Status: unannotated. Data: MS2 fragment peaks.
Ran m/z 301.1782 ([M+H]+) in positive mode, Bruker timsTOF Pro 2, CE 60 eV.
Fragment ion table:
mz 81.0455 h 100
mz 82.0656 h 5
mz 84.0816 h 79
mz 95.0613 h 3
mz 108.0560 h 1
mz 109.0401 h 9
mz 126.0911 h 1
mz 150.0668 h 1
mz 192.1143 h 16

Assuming [M+H]+, what neutral mass results? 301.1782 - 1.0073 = 300.1709 Da.
formula_candidates=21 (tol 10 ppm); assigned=C15H20N6O; error=+3.5 ppm; rdbe=9
Fragment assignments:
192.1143 C10H14N3O+, loss of C5H7N3
109.0401 C5H5N2O+, loss of C10H16N4
84.0816 C5H10N+, loss of C10H11N5O
82.0656 C5H8N+, loss of C10H13N5O
81.0455 C4H5N2+, loss of C11H16N4O
These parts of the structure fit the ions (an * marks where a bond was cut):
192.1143 *CC1CCCN1C(=O)Cc1ccn[nH]1
109.0401 *C(=O)Cc1ccn[nH]1
84.0816 *CC1CCCN1*
82.0656 *CC1CCCN1*
Structure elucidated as O=C(Cc1ccn[nH]1)N1CCCC1Cn1cc(C2CC2)nn1; its formula is C15H20N6O.
Stereochemistry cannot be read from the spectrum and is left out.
